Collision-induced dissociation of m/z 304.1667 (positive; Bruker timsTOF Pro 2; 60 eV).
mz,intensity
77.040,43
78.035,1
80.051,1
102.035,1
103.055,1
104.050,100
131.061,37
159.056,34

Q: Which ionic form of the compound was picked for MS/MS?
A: [M+H]+
Q: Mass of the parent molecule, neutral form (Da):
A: 303.1583
Q: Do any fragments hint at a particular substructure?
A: 77.040 = phenyl
Q: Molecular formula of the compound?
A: C16H21N3O3
Q: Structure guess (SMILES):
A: Cc1cc(C(=O)N2CCCC(OCCO)C2)c2n[nH]cc2c1
